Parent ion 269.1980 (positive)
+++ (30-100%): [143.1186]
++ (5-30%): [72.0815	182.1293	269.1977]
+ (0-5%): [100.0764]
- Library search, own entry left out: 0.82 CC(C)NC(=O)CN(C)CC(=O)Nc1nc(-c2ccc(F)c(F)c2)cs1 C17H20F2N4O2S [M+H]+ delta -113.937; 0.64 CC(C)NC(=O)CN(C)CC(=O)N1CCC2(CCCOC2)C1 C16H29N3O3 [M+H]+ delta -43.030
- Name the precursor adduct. [M+H]+
- Neutral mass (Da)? 268.1899
- Elemental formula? C13H24N4O2
- Key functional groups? amide; tertiary amine
- Elucidated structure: CC(C)NC(=O)CN(C)Cc1nnc(C(C)(C)C)o1
- Instrument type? Bruker timsTOF Pro 2
- Energy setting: stepped 20/40/60 eV
- Collision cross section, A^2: 170.8
